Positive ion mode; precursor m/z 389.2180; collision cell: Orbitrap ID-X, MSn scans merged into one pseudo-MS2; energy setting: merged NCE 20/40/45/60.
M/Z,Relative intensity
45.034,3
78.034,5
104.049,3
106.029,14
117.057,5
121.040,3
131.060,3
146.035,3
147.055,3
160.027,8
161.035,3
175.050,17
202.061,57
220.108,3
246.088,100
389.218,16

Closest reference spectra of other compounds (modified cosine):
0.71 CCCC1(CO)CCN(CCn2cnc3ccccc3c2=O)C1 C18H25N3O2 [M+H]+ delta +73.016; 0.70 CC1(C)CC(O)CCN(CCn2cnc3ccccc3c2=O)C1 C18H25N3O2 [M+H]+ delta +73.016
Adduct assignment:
[M+H]+
Formulas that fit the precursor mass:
C20H28N4O4 (-0.9 ppm), C22H35Cl2F (+1.9 ppm), C13H34ClN6O3P (-2.9 ppm), C13H25F5N8 (-3.9 ppm), C23H27F3N2 (-4.9 ppm); 35 CHNOPSFCl formulas within 5 ppm
Molecular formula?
C20H28N4O4
Identify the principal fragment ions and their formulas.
246.088 C12H12N3O3+, 202.061 C10H8N3O2+, 175.050 C9H7N2O2+
Which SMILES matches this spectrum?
O=C(NCC1(O)CCCCCC1)Nc1ccc2nc(N3CCOCC3)oc2c1
